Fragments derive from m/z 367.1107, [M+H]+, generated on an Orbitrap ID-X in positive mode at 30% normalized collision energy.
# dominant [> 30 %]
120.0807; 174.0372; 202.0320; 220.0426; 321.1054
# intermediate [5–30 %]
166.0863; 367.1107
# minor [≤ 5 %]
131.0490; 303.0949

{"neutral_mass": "366.1038", "precursor_ion": "C20H19N2O3S+", "fragments": "321.1054 C19H17N2OS+; 202.0320 C11H8NOS+; 174.0372 C10H8NS+; 166.0863 C9H12NO2+; 120.0807 C8H10N+", "neutral_losses": "CH2O2 (formic acid (or H2O + CO)) to 321.1054", "diagnostic_ions": "120.0807 = phenylalanine immonium", "formula": "C20H18N2O3S", "rdbe": "13", "groups": "carboxylic acid, amide, benzene ring, thiazole", "smiles": "O=C(Cc1csc(-c2ccccc2)n1)NC(Cc1ccccc1)C(=O)O"}
